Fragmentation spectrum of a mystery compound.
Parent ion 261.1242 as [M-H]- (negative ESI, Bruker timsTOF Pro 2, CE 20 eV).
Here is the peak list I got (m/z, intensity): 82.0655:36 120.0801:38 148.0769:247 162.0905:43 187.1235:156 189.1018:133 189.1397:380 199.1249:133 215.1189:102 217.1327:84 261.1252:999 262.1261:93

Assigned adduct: [M-H]-. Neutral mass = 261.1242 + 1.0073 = 262.1315 Da.
The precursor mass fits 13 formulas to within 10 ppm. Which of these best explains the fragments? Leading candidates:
C14H18N2O3 -1.0 ppm, 91%
C8H19N6O2P +2.9 ppm, 55%
C11H19FN2O4 -5.4 ppm, 61%
C12H23O4P -7.3 ppm, 59%
With C14H18N2O3, the peak at m/z 217.1327 becomes C13H17N2O-; with C11H19FN2O4 it stays unassigned.
Chosen: C14H18N2O3. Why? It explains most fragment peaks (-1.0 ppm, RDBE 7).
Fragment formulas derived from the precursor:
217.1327 C13H17N2O-, loss of carbon dioxide (CO2)
215.1189 C13H15N2O-, loss of formic acid (or H2O + CO) (CH2O2)
199.1249 C13H15N2-, loss of CH2O3
189.1397 C12H17N2-, loss of C2O3
189.1018 C11H13N2O-, loss of C3H4O2
187.1235 C12H15N2-, loss of C2H2O3
162.0905 C10H12NO-, loss of C4H5NO2
82.0655 C5H8N-, loss of C9H9NO3
The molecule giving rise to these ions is CCc1ccnc(C(=O)N(C2CC2)C(C)C(=O)O)c1 (C14H18N2O3).
